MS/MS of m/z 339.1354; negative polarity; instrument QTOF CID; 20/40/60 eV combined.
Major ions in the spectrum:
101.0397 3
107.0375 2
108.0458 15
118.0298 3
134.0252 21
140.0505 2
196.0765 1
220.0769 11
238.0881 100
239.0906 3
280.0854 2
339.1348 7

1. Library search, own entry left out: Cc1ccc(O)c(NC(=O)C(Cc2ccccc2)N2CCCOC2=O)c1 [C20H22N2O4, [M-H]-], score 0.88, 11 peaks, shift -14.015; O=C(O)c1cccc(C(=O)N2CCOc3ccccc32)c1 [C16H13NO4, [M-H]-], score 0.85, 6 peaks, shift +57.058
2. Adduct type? [M-H]-
3. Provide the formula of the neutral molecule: C19H20N2O4
4. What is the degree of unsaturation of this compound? 11
5. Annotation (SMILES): c1ccc(O)c(NC(=O)C(Cc2ccccc2)N2CCCOC2=O)c1
